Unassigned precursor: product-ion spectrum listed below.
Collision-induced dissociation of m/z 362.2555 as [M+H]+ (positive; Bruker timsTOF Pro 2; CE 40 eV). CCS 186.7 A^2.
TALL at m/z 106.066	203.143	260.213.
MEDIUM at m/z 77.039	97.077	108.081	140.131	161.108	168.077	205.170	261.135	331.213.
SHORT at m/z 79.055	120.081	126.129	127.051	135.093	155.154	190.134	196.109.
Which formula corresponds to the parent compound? C19H31N5O2. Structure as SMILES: CCC(C)C1CN(Cc2ccc(C)nc2)CCN1CC(=O)NC(=O)NC.
